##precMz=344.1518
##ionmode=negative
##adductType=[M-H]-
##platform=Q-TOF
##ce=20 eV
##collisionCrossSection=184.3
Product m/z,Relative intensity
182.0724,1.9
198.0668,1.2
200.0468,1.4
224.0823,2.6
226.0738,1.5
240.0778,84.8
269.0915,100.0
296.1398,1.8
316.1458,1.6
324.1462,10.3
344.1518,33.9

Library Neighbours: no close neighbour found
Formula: C17H20FN5O2
Neutral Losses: FH (hydrogen fluoride) to 324.1462
Smiles: CC(OCC1CC1)C(=O)Nc1cc(-n2nnnc2C2CC2)ccc1F
